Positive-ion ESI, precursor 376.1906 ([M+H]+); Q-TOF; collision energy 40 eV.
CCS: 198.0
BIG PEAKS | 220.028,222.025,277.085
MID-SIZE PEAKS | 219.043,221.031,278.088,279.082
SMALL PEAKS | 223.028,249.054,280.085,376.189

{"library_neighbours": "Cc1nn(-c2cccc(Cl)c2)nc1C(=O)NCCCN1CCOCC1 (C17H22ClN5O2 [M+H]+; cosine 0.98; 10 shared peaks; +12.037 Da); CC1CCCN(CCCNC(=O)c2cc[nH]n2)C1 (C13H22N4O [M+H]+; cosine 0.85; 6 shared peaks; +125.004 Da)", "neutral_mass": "375.1826", "formula": "C19H26ClN5O", "precursor_ion": "C19H27ClN5O+", "smiles": "Cc1nn(-c2cccc(Cl)c2)nc1C(=O)NCCCN1CCCC(C)C1"}
